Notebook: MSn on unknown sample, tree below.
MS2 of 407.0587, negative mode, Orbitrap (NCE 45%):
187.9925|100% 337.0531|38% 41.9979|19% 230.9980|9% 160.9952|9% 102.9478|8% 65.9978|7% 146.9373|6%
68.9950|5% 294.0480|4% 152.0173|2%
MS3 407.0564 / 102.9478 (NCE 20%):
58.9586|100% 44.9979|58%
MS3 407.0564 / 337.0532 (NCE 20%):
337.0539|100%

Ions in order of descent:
C15H9F6N4O3-, minus C3H2O2 gives C12H7F6N4O-
In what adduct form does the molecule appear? [M-H]-
Suggest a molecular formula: C15H10F6N4O3
Suggested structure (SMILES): Cc1ccc(-n2c3c(c(=O)[nH]c2=O)C(C(F)(F)F)(C(F)(F)F)NC(=O)N3)cc1
